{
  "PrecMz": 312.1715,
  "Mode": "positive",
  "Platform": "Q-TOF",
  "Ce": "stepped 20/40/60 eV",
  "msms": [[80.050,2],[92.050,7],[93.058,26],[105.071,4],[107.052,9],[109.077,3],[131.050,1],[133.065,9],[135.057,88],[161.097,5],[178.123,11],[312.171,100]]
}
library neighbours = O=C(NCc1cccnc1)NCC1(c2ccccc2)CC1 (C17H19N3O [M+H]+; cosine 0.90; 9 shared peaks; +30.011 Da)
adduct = [M+H]+
candidate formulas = C10H23ClFN7O (+1.8 ppm), C16H26NO3P (-2.6 ppm), C18H21N3O2 (+2.7 ppm), C12H23F2N3O4 (-4.6 ppm), C11H18FN9O (+7.7 ppm); 25 CHNOPSFCl formulas within 10 ppm
formula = C18H21N3O2
smiles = CCOc1ccc(C2CC2NC(=O)NCc2cccnc2)cc1
